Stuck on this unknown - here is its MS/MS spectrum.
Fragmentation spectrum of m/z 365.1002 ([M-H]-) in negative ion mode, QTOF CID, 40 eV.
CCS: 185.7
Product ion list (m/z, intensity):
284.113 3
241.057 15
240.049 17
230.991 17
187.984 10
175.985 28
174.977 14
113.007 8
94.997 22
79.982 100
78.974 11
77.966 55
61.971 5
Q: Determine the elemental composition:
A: C17H22N2O3S2
Q: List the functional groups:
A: amide, sulfonamide, benzene ring, thiophene
Q: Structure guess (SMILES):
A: CCCC(C(=O)NCCc1ccc(S(N)(=O)=O)s1)c1ccccc1
